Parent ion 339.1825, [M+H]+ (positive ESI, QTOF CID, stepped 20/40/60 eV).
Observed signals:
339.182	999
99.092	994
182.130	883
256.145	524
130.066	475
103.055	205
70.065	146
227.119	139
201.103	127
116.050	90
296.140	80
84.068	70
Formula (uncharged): C19H22N4O2
Give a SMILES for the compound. Cc1cc(CN2CCN(C(=O)CCc3ccc(C#N)cc3)CC2)no1
